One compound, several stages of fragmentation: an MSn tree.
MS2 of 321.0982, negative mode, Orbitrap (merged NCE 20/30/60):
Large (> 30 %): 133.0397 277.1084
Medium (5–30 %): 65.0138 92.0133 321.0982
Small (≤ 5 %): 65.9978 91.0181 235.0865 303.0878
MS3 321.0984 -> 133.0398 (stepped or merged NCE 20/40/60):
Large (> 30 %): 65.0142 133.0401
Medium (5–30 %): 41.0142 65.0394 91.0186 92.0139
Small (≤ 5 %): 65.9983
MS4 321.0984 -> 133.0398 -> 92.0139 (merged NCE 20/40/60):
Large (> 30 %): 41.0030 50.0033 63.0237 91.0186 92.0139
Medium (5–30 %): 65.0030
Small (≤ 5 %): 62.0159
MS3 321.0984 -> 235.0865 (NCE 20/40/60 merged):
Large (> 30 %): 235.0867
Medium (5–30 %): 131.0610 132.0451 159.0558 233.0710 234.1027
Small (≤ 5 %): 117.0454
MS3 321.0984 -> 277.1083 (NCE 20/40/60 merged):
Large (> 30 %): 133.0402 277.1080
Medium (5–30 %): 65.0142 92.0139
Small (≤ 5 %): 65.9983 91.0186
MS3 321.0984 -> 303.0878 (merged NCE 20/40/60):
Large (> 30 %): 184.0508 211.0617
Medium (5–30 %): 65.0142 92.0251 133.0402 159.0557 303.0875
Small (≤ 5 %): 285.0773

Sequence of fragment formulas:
C17H13N4O3- -(CO2)-> C16H13N4O-
C17H13N4O3- -(H2O)-> C17H11N4O2-
1. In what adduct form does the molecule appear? [M-H]-
2. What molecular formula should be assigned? C17H14N4O3
3. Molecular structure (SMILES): O=C(O)c1ccccc1Nc1ccnc(Nc2cccc(O)c2)n1
4. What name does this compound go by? 4-anilinopyrimidine 8c
